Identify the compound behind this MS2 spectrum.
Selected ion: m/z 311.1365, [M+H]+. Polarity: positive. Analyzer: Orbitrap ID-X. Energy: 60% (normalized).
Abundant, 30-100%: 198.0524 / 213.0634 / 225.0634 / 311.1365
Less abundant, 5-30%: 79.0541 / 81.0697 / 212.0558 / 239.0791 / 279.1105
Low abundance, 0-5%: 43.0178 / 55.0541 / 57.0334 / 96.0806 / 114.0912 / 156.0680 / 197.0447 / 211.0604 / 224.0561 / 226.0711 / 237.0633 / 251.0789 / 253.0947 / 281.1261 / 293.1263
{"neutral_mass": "310.1293", "precursor_ion": "C16H18F3N2O+", "fragments": "279.1105 C15H14F3N2+, 239.0791 C12H10F3N2+, 225.0634 C11H8F3N2+, 213.0634 C10H8F3N2+, 198.0524 C10H7F3N+", "formula": "C16H17F3N2O", "rdbe": "8", "groups": "alcohol, benzene ring, pyridine, piperidine, trifluoromethyl", "smiles": "OCC1CCCN(c2ccnc3cc(C(F)(F)F)ccc23)C1", "name": "{1-[7-(trifluoromethyl)quinolin-4-yl]piperidin-3-yl}methanol"}
